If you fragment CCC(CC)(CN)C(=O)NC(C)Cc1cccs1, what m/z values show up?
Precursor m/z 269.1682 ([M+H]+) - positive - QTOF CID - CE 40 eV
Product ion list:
- HIGH, 30-100%: 97.0116 [C5H5S+]	125.0427 [C7H9S+]
- MID, 5-30%: 91.0552 [C7H7+]	100.1132 [C6H14N+]
- LOW, 0-5%: 142.0691 [C7H12NS+]
Ion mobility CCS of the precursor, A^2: 163.1
